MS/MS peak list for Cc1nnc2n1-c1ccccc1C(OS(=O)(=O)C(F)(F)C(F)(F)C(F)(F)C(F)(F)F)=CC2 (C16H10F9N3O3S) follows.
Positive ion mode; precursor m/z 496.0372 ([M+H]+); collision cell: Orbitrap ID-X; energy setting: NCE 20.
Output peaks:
mass/charge: 184.087 185.095 213.090 496.036
INTENSITY: 7 10 100 86
